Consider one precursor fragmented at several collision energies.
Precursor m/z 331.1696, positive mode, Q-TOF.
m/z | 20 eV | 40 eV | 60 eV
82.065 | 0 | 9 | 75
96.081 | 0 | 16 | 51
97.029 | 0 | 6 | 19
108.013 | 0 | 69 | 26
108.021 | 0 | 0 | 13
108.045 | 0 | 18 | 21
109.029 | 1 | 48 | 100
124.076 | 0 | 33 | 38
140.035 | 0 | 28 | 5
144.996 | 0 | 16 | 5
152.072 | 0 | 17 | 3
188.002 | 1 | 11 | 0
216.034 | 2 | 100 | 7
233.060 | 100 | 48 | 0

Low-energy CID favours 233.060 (C8H13N2O4S+), whereas high-energy CID favours 109.029 (C6H5O2+).
adduct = [M+H]+
fragments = 233.060 C8H13N2O4S+; 216.034 C8H10NO4S+; 188.002 C6H6NO4S+; 144.996 C5H5O3S+; 124.076 C7H10NO+; 109.029 C6H5O2+; 108.045 C6H6NO+; 108.021 C6H4O2+
formula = C15H26N2O4S
smiles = CCC(CC)(CC)NC(=O)c1cc(S(=O)(=O)N(C)C)oc1C
